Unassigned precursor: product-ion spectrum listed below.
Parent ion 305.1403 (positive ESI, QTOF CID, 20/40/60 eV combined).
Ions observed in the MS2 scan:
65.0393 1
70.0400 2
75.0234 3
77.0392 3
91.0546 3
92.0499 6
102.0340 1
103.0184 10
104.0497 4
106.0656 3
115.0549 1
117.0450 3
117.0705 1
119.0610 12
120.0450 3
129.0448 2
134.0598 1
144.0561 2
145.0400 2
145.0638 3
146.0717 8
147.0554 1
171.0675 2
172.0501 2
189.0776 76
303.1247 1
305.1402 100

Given [M+H]+, one obtains M = 305.1403 - 1.0073 = 304.1330 Da.
35 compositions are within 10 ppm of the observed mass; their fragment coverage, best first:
C15H17FN4O2 -1.7 ppm, 97%
C18H16N4O +2.0 ppm, 97%
C15H20N4OS -9.1 ppm, 97%
C8H14F2N10O +3.3 ppm, 93%
C10H18ClFN8 +1.1 ppm, 84%
Equal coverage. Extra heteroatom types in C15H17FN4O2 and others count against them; C18H16N4O stands (+2.0 ppm, RDBE 13).
Which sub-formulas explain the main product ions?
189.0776 C9H9N4O+, loss of C9H8
146.0717 C8H8N3+, loss of C10H9NO
145.0638 C10H9O+, loss of C8H8N4
106.0656 C7H8N+, loss of C11H9N3O
104.0497 C7H6N+, loss of C11H11N3O
103.0184 C7H3O+, loss of C11H14N4
92.0499 C6H6N+, loss of C12H11N3O
91.0546 C7H7+, loss of C11H10N4O; benzyl/tropylium
75.0234 C6H3+, loss of C12H14N4O
This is N-(2,3-dihydro-1H-inden-1-yl)-4-(1H-1,2,4-triazol-1-yl)benzamide (C18H16N4O): O=C(NC1CCc2ccccc21)c1ccc(-n2cncn2)cc1
